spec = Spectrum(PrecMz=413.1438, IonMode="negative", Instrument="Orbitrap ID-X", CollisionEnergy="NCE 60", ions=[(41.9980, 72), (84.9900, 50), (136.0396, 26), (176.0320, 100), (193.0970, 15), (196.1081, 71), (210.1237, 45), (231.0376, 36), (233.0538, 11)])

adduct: [M-H]-
neutral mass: 414.1515
precursor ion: C18H20F3N4O4-
fragments: 84.9900 CF3O-; 41.9980 CNO-
diagnostic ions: 41.9980 = cyanate
formula: C18H21F3N4O4
rdbe: 9
groups: amide, imide, tertiary amine, urea, benzene ring, piperidine, trifluoromethyl
smiles: CCN1CCC2(CC1)NC(=O)N(CC(=O)Nc1ccc(OC(F)(F)F)cc1)C2=O
